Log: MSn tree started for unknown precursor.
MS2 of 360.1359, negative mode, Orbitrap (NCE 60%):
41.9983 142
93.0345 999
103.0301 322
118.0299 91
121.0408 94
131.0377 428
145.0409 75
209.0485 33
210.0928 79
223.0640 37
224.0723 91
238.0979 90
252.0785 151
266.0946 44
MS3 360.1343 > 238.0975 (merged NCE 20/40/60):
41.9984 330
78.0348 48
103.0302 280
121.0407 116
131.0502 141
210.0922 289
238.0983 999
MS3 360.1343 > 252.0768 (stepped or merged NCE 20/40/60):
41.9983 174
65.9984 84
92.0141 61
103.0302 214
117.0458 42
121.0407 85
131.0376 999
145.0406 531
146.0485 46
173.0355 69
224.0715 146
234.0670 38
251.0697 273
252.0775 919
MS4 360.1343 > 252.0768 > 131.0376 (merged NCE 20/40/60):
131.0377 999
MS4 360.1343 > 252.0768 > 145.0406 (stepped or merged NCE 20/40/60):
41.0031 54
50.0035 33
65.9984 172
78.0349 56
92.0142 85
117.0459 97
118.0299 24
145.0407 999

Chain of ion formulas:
C21H18N3O3- -(C7H6O2)-> C14H12N3O-
C21H18N3O3- -(C7H8O)-> C14H10N3O2- -(C6H5N2O)-> C8H5NO-
C21H18N3O3- -(C7H8O)-> C14H10N3O2- -(C6H5NO)-> C8H5N2O-
Precursor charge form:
[M-H]-
Composition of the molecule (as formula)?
C21H19N3O3
Structure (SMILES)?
c1cccc(OCc2cc(C=NNC(=O)c3cccnc3)ccc2OC)c1
